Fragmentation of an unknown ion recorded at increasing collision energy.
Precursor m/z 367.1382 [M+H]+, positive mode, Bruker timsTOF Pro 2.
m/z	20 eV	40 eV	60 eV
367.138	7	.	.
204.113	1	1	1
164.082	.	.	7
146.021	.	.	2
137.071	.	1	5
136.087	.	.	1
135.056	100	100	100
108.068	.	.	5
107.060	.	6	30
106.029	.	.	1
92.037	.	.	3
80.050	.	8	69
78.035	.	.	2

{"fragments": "135.056 C7H7N2O+; 107.060 C6H7N2+", "formula": "C17H17F3N4O2", "smiles": "CNc1ccc(C(=O)N2CCC(Oc3ccc(C(F)(F)F)cn3)C2)cn1"}
